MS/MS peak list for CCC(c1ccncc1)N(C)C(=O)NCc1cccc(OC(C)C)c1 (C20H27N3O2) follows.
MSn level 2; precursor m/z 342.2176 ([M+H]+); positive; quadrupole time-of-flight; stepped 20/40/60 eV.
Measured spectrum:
[
- 70.065 [3] "C4H8N+"
- 77.039 [4] "C6H5+"
- 80.050 [28] "C5H6N+"
- 92.050 [6] "C6H6N+"
- 93.057 [8] "C6H7N+"
- 105.045 [3]
- 106.065 [11] "C7H8N+"
- 107.049 [19] "C7H7O+"
- 107.061 [17] "C6H7N2+"
- 108.081 [17] "C7H10N+"
- 120.081 [24] "C8H10N+"
- 121.078 [16] "C7H9N2+"
- 122.060 [4] "C7H8NO+"
- 122.084 [9] "C7H10N2+"
- 135.092 [3] "C8H11N2+"
- 137.084 [5]
- 149.108 [58] "C9H13N2+"
- 151.124 [6] "C9H15N2+"
- 300.172 [17] "C17H22N3O2+"
- 342.219 [100] "C20H28N3O2+"
]
